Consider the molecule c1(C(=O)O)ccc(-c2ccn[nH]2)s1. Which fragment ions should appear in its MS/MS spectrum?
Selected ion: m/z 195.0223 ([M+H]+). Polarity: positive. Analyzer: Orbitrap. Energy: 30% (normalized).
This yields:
80.0495 22
97.0107 13
106.0527 3
107.0604 2
110.0060 3
118.0527 16
119.0604 3
124.0216 61
135.0555 3
151.0327 100
177.0121 26
195.0226 20
